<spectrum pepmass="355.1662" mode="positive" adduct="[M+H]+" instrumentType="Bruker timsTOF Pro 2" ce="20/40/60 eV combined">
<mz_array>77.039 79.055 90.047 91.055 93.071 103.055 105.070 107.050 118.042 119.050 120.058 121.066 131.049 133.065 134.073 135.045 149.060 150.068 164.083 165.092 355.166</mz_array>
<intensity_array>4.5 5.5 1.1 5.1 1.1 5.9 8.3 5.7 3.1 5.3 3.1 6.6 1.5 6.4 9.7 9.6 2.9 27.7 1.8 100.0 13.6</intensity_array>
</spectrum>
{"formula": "C20H22N2O4", "groups": "amide, methoxy, nitrile, benzene ring", "smiles": "COc1ccc(CCN(C)C(=O)COc2cccc(C#N)c2)cc1OC"}
